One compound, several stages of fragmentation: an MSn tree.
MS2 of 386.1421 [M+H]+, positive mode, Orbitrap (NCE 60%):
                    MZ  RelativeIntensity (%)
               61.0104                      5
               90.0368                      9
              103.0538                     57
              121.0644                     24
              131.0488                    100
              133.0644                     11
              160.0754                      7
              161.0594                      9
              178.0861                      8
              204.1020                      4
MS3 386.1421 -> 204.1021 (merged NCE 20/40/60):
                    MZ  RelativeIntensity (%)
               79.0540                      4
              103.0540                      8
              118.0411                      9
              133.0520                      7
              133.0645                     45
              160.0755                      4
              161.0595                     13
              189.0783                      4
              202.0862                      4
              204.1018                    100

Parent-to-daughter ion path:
C21H24NO4S+ -(C9H10O2S)-> C12H14NO2+
Question: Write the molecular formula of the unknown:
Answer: C21H23NO4S
Question: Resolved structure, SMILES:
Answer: COc1ccccc1CC(=O)N1CCSC(c2ccc3c(c2)OCO3)CC1
